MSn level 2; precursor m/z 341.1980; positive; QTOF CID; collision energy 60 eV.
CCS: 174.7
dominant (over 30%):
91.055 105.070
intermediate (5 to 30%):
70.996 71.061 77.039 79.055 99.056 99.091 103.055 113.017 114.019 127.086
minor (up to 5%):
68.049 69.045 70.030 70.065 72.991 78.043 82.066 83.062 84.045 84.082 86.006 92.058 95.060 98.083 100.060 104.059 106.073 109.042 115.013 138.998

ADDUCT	[M+H]+
NEUTRAL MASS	340.1899
PRECURSOR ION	C19H25N4O2+
FRAGMENTS	105.070 C8H9+, 91.055 C7H7+, 79.055 C6H7+
DIAGNOSTIC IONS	91.055 = benzyl/tropylium, 77.039 = phenyl
FORMULA	C19H24N4O2
RDBE	10
GROUPS	amide, aniline nitrogen, benzene ring
SMILES	O=C(CCc1ccccc1)N1CCCN(c2nc(C3CC3)no2)CC1
NAME	1-[4-(3-cyclopropyl-1,2,4-oxadiazol-5-yl)-1,4-diazepan-1-yl]-3-phenylpropan-1-one
